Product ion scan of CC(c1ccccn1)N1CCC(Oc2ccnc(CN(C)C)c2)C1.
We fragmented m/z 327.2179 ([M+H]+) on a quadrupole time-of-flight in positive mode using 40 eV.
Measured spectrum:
Major: m/z 96.0814,106.0657,175.1236
Moderate: m/z 70.0657
Minor: m/z 153.1031
